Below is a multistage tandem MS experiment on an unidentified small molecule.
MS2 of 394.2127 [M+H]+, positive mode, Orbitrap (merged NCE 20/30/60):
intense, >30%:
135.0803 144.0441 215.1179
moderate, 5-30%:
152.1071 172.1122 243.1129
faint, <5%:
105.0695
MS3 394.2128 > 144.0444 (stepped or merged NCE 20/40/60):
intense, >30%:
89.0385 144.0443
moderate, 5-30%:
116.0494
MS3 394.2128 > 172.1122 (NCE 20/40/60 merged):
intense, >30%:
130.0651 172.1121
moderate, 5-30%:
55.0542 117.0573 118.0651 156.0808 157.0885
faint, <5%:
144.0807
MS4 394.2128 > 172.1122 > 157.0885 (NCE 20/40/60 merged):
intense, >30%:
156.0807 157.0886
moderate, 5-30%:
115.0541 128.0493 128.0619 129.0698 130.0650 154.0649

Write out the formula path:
C23H28N3O3+ -(C14H22N2O2)-> C9H6NO+
C23H28N3O3+ -(C11H14N2O3)-> C12H14N+ -(CH3)-> C11H11N+
{"formula": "C23H27N3O3", "class": "Organic acids and derivatives > Carboxylic acids and derivatives", "smiles": "COc1ccc(CCNC(=O)C(NC(=O)c2cc3ccccc3[nH]2)C(C)C)cc1", "name": "EiM08-08651"}
